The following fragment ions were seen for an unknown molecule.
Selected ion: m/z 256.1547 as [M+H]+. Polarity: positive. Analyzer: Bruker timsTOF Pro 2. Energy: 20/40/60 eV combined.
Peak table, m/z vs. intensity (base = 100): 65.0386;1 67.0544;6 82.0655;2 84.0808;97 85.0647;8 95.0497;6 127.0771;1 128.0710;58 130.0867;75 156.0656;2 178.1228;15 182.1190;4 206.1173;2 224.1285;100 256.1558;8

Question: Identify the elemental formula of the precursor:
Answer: C13H22NO4+
Question: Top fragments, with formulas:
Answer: 224.1285 C12H18NO3+, 178.1228 C11H16NO+, 130.0867 C6H12NO2+, 128.0710 C6H10NO2+, 84.0808 C5H10N+
Question: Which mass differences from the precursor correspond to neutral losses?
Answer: CH4O (methanol) to 224.1285
Question: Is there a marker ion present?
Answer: 84.0808 = tetrahydropyridinium (piperidine type)
Question: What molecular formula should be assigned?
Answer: C13H21NO4
Question: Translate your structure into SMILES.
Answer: C1(C(=O)O)CCCCN1C(=O)CC1(OC)CCC1
